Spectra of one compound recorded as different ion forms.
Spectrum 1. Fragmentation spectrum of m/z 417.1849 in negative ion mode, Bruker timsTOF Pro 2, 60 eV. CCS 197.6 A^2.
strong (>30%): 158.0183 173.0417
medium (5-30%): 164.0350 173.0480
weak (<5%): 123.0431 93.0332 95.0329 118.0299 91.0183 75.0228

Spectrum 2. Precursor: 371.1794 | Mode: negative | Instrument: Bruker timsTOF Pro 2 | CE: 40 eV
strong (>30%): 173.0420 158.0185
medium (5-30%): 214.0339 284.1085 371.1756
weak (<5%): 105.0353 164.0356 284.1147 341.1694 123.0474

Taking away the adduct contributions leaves 372.1867 from 417.1849 as [M+HCOO]-, 372.1867 from 371.1794 as [M-H]-.
1. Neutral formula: C18H26F2N2O4
2. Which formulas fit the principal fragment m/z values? from the [M+HCOO]- precursor, 173.0417 C8H7F2O2-; 164.0350 C8H6NO3-; 158.0183 C7H4F2O2-
3. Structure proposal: COc1cc(C(=O)NCC(C(C)C)N2CCOCC2)ccc1OC(F)F
4. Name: 4-(difluoromethoxy)-3-methoxy-N-[3-methyl-2-(morpholin-4-yl)butyl]benzamide
